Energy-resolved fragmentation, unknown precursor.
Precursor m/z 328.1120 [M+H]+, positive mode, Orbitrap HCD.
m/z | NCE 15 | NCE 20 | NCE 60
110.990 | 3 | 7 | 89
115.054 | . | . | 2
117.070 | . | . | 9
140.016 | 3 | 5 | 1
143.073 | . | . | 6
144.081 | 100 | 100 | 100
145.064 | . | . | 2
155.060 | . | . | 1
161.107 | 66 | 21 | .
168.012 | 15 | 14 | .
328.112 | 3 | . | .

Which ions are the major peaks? 168.012 C7H6NO2S+; 161.107 C10H13N2+; 144.081 C10H10N+; 110.990 C5H3OS+. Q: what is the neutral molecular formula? C17H17N3O2S. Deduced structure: O=C(CNC(=O)c1cccs1)NCCc1c[nH]c2ccccc12.
